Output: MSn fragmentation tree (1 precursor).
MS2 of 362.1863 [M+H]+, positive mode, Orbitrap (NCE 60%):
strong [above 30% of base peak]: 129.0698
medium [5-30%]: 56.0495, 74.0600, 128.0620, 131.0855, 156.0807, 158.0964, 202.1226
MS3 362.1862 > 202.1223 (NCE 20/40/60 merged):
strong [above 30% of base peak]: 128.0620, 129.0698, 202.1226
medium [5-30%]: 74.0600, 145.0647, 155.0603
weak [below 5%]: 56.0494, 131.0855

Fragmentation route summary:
C22H24N3O2+ -(C9H8N2O)-> C13H16NO+
Formula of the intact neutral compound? C22H23N3O2
Structure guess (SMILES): Cc1ccccc1-c1noc(CN2CCOC3(CCc4ccccc43)C2)n1
